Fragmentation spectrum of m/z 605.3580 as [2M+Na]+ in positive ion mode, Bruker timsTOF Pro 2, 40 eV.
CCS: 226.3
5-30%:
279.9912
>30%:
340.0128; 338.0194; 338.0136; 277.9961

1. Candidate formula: C17H25NO3
